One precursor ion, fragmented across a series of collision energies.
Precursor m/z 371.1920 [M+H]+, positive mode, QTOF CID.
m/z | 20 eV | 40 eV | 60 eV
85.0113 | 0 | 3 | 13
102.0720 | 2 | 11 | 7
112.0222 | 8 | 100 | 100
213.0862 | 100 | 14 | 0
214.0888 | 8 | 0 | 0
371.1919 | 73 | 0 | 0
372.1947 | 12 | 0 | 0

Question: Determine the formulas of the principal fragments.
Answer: 213.0862 C10H14FN2S+, 102.0720 C5H9FN+
Question: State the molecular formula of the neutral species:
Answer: C17H27FN4O2S
Question: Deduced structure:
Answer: Cc1ncsc1CN1CC(F)CC1CN(C)CC(=O)N1CCOCC1
